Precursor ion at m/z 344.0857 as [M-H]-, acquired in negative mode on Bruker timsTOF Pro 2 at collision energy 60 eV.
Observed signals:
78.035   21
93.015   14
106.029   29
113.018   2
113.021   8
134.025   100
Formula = C17H13F2N3O3
Groups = amide; benzene ring; aryl fluoride
Smiles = Cc1noc(COc2ccc(NC(=O)c3cc(F)ccc3F)cc2)n1
Name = 2,5-difluoro-N-{4-[(3-methyl-1,2,4-oxadiazol-5-yl)methoxy]phenyl}benzamide
